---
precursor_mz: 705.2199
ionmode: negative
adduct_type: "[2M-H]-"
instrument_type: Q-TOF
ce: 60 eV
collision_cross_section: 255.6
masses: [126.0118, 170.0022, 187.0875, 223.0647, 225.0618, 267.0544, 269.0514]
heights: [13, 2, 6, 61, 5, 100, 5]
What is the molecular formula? C16H20ClN3O4. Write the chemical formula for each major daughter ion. 267.0544 C12H12ClN2O3-, 223.0647 C11H12ClN2O-, 187.0875 C11H11N2O-, 126.0118 C6H5ClN-. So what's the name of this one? 2-chloro-5-[(2S)-1-[(propan-2-yl)carbamoyl]pyrrolidine-2-amido]benzoic acid. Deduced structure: CC(C)NC(=O)N1CCCC1C(=O)Nc1ccc(Cl)c(C(=O)O)c1.
